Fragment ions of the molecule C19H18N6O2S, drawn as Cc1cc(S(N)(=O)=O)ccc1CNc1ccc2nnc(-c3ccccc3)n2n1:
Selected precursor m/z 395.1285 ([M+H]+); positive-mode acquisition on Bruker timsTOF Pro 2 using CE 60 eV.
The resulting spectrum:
abundant, over 30%	104.0498	120.0809 [C8H10N+]	121.0652	184.0750	211.0853
less abundant, 5 to 30%	77.0383 [C6H5+]	91.0546 [C7H7+]	103.0545 [C8H7+]	104.0619 [C8H8+]	118.0656 [C8H8N+]	119.0605	119.0735 [C8H9N+]	182.0730	185.0813	197.0826 [C11H9N4+]	210.0778 [C11H8N5+]
CCS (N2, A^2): 189.8
